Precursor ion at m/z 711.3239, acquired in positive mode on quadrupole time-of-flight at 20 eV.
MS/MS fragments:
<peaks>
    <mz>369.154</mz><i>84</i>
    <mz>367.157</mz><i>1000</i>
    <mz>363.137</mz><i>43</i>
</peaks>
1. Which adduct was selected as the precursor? [2M+Na]+
2. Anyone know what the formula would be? C18H24N4OS
